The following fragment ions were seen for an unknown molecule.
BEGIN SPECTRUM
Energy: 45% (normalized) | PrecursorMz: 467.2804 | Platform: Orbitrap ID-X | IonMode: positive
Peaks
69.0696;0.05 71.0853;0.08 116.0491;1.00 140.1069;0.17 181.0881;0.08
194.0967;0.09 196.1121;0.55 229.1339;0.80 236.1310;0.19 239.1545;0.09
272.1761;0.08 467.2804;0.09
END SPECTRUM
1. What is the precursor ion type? [M+H]+
2. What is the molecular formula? C30H34N4O
3. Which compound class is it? Diazinanes / Piperazines
4. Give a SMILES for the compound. N#Cc1ccc(CNC(=O)CCCCCN2CCN(c3ccccc3-c3ccccc3)CC2)cc1
